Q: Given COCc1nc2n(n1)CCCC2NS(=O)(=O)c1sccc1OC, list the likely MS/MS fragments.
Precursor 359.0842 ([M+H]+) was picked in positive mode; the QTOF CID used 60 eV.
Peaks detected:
(150.091, 100),
(136.088, 99) (C7H10N3+),
(68.050, 49) (C4H6N+),
(101.007, 43) (C4H5OS+),
(149.083, 43) (C7H9N4+),
(83.048, 41),
(85.011, 35) (C4H5S+),
(82.040, 29) (C3H4N3+),
(134.072, 28) (C7H8N3+),
(135.080, 18),
(96.056, 17) (C4H6N3+),
(164.028, 15),
(121.051, 14) (C5H5N4+),
(85.982, 13),
(129.001, 11),
(122.072, 11) (C6H8N3+)
Ion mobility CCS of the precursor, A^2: 177.4
